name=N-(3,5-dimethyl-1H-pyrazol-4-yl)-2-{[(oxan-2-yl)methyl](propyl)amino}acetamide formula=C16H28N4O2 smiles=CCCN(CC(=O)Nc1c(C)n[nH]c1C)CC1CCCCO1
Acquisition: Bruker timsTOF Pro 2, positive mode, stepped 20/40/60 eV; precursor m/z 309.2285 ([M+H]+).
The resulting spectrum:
309.229 842 C16H29N4O2+
211.156 65 C10H19N4O+
170.155 999 C10H20NO+
142.123 43 C8H16NO+
128.107 27 C7H14NO+
124.087 54 C6H10N3+
112.087 62 C5H10N3+
99.081 44 C6H11O+
97.065 31 C6H9O+
95.061 24 C5H7N2+
86.096 82 C5H12N+
81.070 103 C6H9+
79.054 70 C6H7+
77.038 25
72.081 41 C4H10N+
